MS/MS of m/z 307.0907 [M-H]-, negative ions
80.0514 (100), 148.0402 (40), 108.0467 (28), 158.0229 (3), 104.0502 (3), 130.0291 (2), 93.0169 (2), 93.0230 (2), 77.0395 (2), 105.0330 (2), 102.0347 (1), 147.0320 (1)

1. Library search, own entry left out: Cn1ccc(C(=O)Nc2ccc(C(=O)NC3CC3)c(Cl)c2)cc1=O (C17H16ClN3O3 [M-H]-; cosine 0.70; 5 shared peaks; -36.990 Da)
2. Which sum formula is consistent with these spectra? C15H14F2N2O3
3. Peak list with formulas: 158.0229 C9H4NO2-; 148.0402 C8H6NO2-
4. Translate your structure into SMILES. Cc1ccc(NC(=O)c2ccn(C)c(=O)c2)cc1OC(F)F
5. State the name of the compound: N-[3-(difluoromethoxy)-4-methylphenyl]-1-methyl-2-oxo-1,2-dihydropyridine-4-carboxamide
6. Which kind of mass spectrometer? Bruker timsTOF Pro 2
7. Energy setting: 60 eV
8. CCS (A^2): 172.7
